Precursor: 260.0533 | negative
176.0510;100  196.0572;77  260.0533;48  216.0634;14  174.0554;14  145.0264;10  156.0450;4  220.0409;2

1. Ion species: [M-H]-
2. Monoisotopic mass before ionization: 261.0613
3. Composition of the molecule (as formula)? C11H10F3NO3
4. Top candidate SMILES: C(F)(F)(F)c1cccc(C(=O)N(C)CC(=O)O)c1
5. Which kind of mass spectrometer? Orbitrap ID-X
6. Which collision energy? NCE 20
